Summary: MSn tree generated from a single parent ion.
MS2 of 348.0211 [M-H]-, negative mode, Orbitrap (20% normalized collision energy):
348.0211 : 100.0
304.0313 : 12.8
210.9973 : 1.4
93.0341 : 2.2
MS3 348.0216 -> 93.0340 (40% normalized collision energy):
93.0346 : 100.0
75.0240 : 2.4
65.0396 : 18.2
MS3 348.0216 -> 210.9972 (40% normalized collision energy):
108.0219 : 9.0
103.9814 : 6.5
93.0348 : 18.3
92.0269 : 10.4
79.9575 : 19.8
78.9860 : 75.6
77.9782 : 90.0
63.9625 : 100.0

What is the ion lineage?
C12H14NO7S2- -(C6H9NO6S2)-> C6H5O-
C12H14NO7S2- -(C7H5O3)-> C5H9NO4S2-
FORMULA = C12H15NO7S2
SMILES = CC1(NS(=O)(=O)c2ccc(O)c(C(=O)O)c2)CCS(=O)(=O)C1
